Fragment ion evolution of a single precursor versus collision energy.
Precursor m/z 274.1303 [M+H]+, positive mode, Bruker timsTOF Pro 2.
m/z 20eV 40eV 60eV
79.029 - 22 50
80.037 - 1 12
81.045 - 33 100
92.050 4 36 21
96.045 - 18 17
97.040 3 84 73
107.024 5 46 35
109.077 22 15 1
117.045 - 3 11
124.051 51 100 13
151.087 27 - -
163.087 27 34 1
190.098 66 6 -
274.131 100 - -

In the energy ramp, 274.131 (C13H16N5O2+) starts as the base peak and 81.045 (C4H5N2+) ends as it.
1. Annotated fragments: 190.098 C10H12N3O+, 151.087 C8H11N2O+, 124.051 C5H6N3O+, 117.045 C7H5N2+, 109.077 C6H9N2+, 107.024 C5H3N2O+, 96.045 C5H6NO+, 92.050 C6H6N+
2. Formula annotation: C13H15N5O2
3. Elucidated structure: Cc1nc(C(C)(NC(=O)c2cncnc2)C2CC2)no1
